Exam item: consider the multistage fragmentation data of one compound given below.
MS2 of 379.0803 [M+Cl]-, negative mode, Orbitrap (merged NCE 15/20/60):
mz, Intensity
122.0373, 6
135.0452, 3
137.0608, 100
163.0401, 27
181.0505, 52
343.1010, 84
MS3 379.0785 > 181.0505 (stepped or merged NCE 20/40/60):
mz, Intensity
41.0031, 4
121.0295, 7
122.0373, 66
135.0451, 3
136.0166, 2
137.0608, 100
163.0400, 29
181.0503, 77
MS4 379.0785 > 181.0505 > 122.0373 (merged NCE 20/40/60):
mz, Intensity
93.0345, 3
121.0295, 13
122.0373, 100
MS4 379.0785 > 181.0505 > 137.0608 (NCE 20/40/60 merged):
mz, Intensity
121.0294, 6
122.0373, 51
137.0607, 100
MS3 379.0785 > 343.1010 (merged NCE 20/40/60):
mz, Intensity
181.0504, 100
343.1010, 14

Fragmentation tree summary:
C15H20ClO9- -(C6H11ClO5)-> C9H9O4- -(C2H3O2)-> C7H6O2-
C15H20ClO9- -(C6H11ClO5)-> C9H9O4- -(CO2)-> C8H9O2-
C15H20ClO9- -(ClH)-> C15H19O9-
1. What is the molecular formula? C15H20O9
2. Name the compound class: Carbohydrates and carbohydrate conjugates
3. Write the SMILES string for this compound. O=C(O)CCc1cccc(O)c1OC1OC(CO)C(O)C(O)C1O
